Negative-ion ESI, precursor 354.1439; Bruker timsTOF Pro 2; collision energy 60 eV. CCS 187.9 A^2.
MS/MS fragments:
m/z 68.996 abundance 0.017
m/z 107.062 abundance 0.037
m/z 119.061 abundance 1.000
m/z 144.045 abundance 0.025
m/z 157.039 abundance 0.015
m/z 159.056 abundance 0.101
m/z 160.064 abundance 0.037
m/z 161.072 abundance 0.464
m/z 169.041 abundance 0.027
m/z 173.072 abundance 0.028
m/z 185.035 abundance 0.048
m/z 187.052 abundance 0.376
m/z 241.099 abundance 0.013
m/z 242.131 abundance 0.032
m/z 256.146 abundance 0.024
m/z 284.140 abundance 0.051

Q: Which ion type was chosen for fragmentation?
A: [M-H]-
Q: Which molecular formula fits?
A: C17H20F3N3O2
Q: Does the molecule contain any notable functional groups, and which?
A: amide, lactam, tertiary amine, benzene ring, piperidine, trifluoromethyl
Q: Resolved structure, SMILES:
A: O=C1CCc2ccc(NC(=O)C3CCN(CC(F)(F)F)CC3)cc2N1
